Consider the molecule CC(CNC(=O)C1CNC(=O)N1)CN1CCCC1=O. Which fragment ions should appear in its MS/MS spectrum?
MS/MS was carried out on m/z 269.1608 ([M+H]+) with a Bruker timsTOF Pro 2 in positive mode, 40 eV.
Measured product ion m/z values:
tall (above 30% of base peak)	98.061,140.107
medium (5-30%)	70.066,85.040,86.061,101.035,113.035,155.082
short (below 5%)	139.123
